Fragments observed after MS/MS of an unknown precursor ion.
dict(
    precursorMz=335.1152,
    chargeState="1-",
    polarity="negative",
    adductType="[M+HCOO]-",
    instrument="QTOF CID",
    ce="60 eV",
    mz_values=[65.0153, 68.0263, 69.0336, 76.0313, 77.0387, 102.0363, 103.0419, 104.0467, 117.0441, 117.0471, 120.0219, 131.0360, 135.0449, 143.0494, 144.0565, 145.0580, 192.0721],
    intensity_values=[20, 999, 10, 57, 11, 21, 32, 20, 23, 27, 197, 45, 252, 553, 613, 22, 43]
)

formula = C14H15FN4O2
smiles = O=C(c1ccc(O)cc1F)N1CCC(n2ccnn2)CC1
